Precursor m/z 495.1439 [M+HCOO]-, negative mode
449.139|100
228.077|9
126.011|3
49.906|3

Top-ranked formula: C24H23ClN4O3. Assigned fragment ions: 449.139 C24H22ClN4O3-; 228.077 C12H10N3O2-. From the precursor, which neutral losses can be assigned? CH2O2 (formic acid from the adduct) to 449.139. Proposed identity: N-(3-CHLOROPHENYL)-1-(3-CYANO-6,7-DIMETHOXYQUINOLIN-4-YL)PIPERIDINE-4-CARBOXAMIDE. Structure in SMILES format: COc1cc2ncc(C#N)c(N3CCC(C(=O)Nc4cccc(Cl)c4)CC3)c2cc1OC. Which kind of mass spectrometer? Orbitrap ID-X. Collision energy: NCE 20.
